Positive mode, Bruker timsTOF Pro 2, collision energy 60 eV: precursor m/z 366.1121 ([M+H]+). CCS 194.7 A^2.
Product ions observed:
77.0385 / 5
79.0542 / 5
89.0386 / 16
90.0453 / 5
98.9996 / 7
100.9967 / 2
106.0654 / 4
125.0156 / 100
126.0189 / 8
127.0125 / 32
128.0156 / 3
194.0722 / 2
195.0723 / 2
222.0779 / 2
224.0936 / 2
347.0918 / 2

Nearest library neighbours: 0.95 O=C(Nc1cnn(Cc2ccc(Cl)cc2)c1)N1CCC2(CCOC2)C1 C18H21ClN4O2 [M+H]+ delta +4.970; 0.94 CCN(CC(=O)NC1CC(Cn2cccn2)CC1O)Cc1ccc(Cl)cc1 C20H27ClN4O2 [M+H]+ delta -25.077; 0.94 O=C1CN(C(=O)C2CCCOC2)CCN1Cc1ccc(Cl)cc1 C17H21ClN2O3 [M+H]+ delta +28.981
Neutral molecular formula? C19H16ClN5O
If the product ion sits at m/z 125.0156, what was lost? C12H11N5O
Which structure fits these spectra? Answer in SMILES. C(c1cccc(Cl)c1)n1ncc2c(Nc3cccc(CO)c3)ncnc21
